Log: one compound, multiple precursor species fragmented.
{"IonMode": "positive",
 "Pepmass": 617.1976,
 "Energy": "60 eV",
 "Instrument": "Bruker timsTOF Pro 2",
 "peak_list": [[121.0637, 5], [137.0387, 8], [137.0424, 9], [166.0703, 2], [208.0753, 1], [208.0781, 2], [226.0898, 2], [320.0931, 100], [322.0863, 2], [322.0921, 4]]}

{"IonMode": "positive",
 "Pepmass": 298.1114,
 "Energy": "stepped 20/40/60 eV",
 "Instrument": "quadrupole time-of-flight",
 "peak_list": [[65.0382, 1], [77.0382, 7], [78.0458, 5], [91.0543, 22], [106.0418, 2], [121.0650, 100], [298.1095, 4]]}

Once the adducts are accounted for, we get 297.1042 from 617.1976 as [2M+Na]+, 297.1041 from 298.1114 as [M+H]+.
So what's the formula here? C14H19NO4S. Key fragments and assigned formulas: from the [M+H]+ precursor, 121.0650 C8H9O+, 91.0543 C7H7+, 78.0458 C6H6+, 77.0382 C6H5+. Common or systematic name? N-[(3-methoxyphenyl)methyl]-N-methyl-1,1-dioxo-1lambda6-thiolane-3-carboxamide. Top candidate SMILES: COc1cccc(CN(C)C(=O)C2CCS(=O)(=O)C2)c1.
